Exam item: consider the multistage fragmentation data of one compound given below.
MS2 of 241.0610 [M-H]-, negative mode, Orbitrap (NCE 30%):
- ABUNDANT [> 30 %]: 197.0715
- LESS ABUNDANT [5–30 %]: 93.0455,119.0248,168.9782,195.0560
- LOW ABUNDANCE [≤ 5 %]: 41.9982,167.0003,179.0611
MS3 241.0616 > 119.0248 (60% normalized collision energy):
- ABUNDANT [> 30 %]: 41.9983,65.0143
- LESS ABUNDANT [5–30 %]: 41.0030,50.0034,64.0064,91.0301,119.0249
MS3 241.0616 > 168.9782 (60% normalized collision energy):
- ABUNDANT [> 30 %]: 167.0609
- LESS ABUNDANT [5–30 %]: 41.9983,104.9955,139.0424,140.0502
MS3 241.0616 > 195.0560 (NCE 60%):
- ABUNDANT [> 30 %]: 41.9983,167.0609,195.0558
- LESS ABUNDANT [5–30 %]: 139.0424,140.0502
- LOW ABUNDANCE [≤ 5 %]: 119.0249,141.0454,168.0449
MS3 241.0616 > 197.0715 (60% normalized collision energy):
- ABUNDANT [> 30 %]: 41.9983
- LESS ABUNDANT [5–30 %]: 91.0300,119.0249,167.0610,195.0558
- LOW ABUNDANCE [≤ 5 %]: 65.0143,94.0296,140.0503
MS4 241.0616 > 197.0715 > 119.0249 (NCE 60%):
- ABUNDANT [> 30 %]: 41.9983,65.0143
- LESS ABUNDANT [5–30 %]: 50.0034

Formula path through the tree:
C13H9N2O3- -(C7H6O2)-> C6H3N2O-
C13H9N2O3- -(CH2O2)-> C12H7N2O-
C13H9N2O3- -(CO2)-> C12H9N2O- -(C6H6)-> C6H3N2O-
- Formula: C13H10N2O3
- Canonical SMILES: O=C(Nc1cnccc1C(=O)O)c1ccccc1
